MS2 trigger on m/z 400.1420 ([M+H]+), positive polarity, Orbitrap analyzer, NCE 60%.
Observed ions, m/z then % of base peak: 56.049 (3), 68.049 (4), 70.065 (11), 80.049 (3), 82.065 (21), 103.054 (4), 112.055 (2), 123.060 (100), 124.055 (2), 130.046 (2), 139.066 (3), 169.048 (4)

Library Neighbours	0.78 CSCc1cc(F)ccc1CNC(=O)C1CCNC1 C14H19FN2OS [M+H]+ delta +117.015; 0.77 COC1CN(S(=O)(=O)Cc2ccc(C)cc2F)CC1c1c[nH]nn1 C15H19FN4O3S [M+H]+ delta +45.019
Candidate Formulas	C15H23F2NO9 (+1.6 ppm), C17H20F3N5OS (+1.6 ppm), C16H22ClF4N3O2 (+2.6 ppm), C17H23FN3O5P (-3.0 ppm), C11H22F5N5O3S (-4.1 ppm); 68 CHNOPSFCl formulas within 5 ppm
Formula	C17H20F3N5OS
Diagnostic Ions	70.065 = pyrrolinium (proline/pyrrolidine immonium)
Groups	amide; secondary amine; thioether; benzene ring; pyrrolidine; aryl fluoride
Smiles	CSCc1cc(F)ccc1CNC(=O)c1nnn(C2CCNC2)c1C(F)F
